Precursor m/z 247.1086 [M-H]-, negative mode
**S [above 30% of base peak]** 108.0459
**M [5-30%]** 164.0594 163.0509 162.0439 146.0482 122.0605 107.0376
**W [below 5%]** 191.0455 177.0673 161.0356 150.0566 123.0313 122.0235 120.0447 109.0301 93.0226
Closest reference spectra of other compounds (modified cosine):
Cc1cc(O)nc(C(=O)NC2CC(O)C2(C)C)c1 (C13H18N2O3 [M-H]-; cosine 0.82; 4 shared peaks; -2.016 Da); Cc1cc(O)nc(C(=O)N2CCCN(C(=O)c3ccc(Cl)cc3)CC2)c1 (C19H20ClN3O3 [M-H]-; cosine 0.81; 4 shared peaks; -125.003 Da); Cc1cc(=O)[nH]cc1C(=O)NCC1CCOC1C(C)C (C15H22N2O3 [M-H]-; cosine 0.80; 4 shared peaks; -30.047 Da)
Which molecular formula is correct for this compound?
C13H16N2O3
Q: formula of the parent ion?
C13H15N2O3-
Main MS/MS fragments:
164.0594 C8H8N2O2-, 163.0509 C8H7N2O2-, 162.0439 C8H6N2O2-, 146.0482 C8H6N2O-, 123.0313 C6H5NO2-, 122.0605 C7H8NO-, 108.0459 C6H6NO-, 107.0376 C6H5NO-
Annotated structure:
Cc1cc(O)nc(C(=O)N2CC(O)(C3CC3)C2)c1
Compound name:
6-(3-cyclopropyl-3-hydroxyazetidine-1-carbonyl)-4-methylpyridin-2-ol
Instrument:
Bruker timsTOF Pro 2
Which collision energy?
40 eV
Collision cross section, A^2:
159.0
